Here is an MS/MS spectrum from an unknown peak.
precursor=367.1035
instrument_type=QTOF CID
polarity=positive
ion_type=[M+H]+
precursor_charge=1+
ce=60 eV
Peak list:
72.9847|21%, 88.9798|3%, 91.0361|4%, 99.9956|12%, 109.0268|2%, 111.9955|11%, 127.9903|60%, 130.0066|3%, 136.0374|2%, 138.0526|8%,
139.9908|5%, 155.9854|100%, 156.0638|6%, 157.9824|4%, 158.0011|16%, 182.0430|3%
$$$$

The [M+H]+ assignment implies a neutral mass of 367.1035 - 1.0073 = 366.0962 Da.
formula_candidates=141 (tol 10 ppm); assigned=C15H18ClF3N2O3; error=+1.1 ppm; rdbe=6
The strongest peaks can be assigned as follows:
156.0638 C5H9F3NO+, loss of C10H10ClNO2
138.0526 C5H7F3N+, loss of C10H12ClNO3
127.9903 C5H3ClNO+, loss of C10H16F3NO2
91.0361 C4H5F2+, loss of C11H14ClFN2O3
Verdict: FC(F)(F)C1(O)CCN(C(=O)c2cnc(OCC(C)C)c(Cl)c2)C1 (formula C15H18ClF3N2O3).
